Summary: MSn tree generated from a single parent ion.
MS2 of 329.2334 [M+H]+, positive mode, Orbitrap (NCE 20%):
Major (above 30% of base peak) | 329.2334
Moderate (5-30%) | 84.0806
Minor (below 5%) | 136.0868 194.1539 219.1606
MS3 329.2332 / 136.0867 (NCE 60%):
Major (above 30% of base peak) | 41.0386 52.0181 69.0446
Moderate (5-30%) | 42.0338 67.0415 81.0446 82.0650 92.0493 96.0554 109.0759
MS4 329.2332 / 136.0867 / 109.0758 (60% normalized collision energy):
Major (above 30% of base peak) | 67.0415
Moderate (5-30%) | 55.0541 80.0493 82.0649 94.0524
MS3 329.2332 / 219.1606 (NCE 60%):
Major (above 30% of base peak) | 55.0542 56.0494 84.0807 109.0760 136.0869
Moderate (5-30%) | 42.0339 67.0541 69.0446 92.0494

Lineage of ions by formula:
C19H29N4O+, minus C12H19NO gives C7H10N3+, minus CHN gives C6H9N2+
C19H29N4O+, minus C7H10O gives C12H19N4+
What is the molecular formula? C19H28N4O
Please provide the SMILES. O=C(C1CCCCC1)N1CCC(N(c2ccncn2)C2CC2)CC1
